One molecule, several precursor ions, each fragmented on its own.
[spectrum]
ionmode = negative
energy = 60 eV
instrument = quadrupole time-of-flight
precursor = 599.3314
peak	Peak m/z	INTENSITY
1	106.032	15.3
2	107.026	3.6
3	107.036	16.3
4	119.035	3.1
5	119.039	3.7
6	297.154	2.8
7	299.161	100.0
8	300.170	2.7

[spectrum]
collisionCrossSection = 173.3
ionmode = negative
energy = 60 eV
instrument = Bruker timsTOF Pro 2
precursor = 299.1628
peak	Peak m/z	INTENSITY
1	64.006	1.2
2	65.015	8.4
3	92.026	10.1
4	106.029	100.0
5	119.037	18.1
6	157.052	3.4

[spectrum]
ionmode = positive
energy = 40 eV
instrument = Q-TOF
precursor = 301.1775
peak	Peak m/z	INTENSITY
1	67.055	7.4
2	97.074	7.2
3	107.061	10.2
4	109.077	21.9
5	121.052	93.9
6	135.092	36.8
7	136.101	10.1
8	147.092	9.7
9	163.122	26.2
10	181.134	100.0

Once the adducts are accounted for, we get 300.1693 from 599.3314 as [2M-H]-; 300.1701 from 299.1628 as [M-H]-; 300.1702 from 301.1775 as [M+H]+.
1. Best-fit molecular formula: C15H20N6O
2. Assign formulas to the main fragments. from the [M+H]+ precursor, 181.134 C10H17N2O+, 135.092 C8H11N2+, 121.052 C5H5N4+, 109.077 C6H9N2+, 107.061 C6H7N2+
3. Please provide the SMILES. CCn1cc(C2OCCCC2CNc2[nH]ncc2C#N)cn1
